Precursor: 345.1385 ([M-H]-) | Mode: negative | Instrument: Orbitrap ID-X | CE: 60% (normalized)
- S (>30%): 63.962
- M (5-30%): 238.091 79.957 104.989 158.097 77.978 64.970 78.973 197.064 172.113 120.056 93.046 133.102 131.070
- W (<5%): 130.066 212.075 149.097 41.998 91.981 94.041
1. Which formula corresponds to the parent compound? C17H22N4O2S
2. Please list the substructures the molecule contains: aniline nitrogen, sulfonamide, benzene ring
3. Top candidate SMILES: Cc1cc(C)c(C)c(S(=O)(=O)NC2CN(c3cnccn3)C2)c1C
